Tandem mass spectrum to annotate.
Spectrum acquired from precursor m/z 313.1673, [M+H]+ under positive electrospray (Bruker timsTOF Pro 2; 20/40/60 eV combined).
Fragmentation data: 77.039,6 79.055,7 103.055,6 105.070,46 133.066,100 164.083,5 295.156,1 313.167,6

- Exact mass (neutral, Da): 312.1586
- Which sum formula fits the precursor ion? C17H21N4O2+
- Peak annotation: 164.083 C8H10N3O+, 133.066 C9H9O+, 105.070 C8H9+, 103.055 C8H7+, 77.039 C6H5+
- Assignment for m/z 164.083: C8H10N3O+
- Neutral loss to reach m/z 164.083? C9H11NO
- Peaks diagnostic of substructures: 77.039 = phenyl
- What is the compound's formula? C17H20N4O2
- Compute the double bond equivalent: 10
- Functional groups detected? amide, lactam, benzene ring, pyrazole
- Proper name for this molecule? 2,3-dimethyl-N-[1-(1-methyl-1H-pyrazol-4-yl)-2-oxopyrrolidin-3-yl]benzamide
- Structure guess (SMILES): Cc1cccc(C(=O)NC2CCN(c3cnn(C)c3)C2=O)c1C
